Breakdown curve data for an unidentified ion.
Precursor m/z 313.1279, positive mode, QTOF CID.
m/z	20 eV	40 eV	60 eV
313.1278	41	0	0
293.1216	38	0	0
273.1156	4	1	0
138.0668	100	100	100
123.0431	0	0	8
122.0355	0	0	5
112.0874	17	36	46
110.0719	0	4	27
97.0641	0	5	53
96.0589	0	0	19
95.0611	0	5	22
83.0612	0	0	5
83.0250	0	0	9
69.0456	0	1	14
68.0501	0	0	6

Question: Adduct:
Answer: [M+H]+
Question: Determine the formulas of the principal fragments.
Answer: 293.1216 C14H15F2N4O+; 138.0668 C6H8N3O+; 112.0874 C5H10N3+
Question: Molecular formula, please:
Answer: C14H15F3N4O
Question: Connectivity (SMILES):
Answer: Cc1cc(NC(=O)NCC(F)(F)c2ccc(F)cc2)n(C)n1
